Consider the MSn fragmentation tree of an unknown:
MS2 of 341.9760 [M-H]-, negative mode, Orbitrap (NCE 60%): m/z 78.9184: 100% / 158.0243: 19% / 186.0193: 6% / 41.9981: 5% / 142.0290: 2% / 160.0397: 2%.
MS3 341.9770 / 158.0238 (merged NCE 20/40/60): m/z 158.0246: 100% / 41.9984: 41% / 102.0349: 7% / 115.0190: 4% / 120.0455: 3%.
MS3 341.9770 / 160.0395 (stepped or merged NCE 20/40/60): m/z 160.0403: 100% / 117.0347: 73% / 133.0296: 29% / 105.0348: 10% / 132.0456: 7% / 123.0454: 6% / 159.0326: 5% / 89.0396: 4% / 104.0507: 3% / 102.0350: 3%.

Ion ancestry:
C16H9BrNO3-, minus C7H5BrO gives C9H4NO2-
C16H9BrNO3-, minus C7H3BrO gives C9H6NO2-
Top-ranked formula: C16H10BrNO3
Which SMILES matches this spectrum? c1(Br)cccc(C(=O)Nc2ccc3oc(=O)ccc3c2)c1
